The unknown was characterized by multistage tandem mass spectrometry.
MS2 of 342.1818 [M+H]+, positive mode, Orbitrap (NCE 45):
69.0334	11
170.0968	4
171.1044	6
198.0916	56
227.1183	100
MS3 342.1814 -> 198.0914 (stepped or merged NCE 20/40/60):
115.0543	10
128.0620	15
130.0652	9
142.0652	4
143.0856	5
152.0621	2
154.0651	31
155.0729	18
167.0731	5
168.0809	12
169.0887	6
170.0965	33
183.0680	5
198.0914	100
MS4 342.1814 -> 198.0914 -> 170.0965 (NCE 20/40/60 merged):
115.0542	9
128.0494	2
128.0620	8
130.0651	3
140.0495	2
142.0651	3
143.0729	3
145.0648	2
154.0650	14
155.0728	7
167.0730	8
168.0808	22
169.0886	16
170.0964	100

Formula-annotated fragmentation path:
C19H24N3O3+ -(C6H12N2O2)-> C13H12NO+ -(CO)-> C12H12N+
Formula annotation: C19H23N3O3
Proposed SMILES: CCc1nc2ccccc2c(C(=O)NCC(=O)N2CCOCC2)c1C
